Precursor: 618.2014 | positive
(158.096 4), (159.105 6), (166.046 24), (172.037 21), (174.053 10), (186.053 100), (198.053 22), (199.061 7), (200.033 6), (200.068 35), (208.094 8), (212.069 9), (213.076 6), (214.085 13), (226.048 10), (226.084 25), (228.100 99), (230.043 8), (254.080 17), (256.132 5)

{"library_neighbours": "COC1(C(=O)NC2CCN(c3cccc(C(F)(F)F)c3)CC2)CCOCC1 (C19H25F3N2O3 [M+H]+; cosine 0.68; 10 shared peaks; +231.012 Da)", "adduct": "[M+NH4]+", "formula": "C26H25F9N2O4", "fragments": "228.100 C12H13F3N+, 200.068 C10H9F3N+, 186.053 C9H7F3N+", "class": "Hydroquinolines", "name": "Torcetrapib", "smiles": "CCOC(=O)N1c2ccc(C(F)(F)F)cc2C(N(Cc2cc(C(F)(F)F)cc(C(F)(F)F)c2)C(=O)OC)CC1CC", "instrument": "Orbitrap ID-X", "collision_energy": "NCE 60"}
